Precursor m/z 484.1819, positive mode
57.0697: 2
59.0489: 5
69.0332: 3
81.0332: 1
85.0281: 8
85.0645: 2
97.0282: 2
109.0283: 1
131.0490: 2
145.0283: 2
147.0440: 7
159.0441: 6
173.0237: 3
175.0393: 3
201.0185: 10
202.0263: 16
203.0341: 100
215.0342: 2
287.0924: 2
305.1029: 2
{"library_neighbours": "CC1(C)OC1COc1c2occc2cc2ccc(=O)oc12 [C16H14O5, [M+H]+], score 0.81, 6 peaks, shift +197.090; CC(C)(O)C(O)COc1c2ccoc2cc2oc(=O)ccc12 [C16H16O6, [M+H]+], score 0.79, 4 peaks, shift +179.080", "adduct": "[M+NH4]+", "neutral_mass": "466.1475", "formula": "C22H26O11", "fragments": "203.0341 C11H7O4+; 202.0263 C11H6O4+; 201.0185 C11H5O4+; 159.0441 C10H7O2+; 85.0281 C4H5O2+", "smiles": "c1(OCC(O)C(C)(C)OC2OC(CO)C(O)C(O)C2O)c2ccoc2cc2oc(=O)ccc12", "instrument": "Orbitrap ID-X", "collision_energy": "60% (normalized)"}
